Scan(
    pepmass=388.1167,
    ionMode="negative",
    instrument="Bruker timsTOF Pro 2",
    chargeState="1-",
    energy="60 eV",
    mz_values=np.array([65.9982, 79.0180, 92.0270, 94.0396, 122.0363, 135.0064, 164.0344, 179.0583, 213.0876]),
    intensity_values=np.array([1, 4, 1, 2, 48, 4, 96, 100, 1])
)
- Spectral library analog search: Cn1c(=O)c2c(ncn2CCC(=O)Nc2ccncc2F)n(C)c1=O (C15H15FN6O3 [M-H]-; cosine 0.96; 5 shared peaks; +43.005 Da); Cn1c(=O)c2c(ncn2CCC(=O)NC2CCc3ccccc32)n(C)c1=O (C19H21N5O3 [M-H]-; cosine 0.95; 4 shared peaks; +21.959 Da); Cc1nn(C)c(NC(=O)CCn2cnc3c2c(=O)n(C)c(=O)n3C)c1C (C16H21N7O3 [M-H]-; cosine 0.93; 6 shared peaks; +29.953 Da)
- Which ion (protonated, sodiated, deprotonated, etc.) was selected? [M-H]-
- Identify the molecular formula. C18H20ClN5O3
- What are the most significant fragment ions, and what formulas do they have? 179.0583 C7H7N4O2-; 79.0180 C5H3O-
- Putative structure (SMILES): Cn1c(=O)c2c(ncn2CCCC(=O)NCc2cccc(Cl)c2)n(C)c1=O
